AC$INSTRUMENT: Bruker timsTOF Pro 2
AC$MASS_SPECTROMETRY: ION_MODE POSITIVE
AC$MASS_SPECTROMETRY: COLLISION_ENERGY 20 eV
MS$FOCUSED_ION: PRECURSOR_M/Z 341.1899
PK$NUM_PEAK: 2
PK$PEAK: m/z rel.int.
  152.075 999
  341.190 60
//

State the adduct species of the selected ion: [M+H]+
Elemental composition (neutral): C17H28N2O3S
Fragmentation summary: 152.075 C5H14NO2S+
Functional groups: sulfone, urea, benzene ring
Best-matching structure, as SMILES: CC(CS(C)(=O)=O)N(C)C(=O)NCC(C)(C)Cc1ccccc1
State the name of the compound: 1-(2,2-dimethyl-3-phenylpropyl)-3-(1-methanesulfonylpropan-2-yl)-3-methylurea
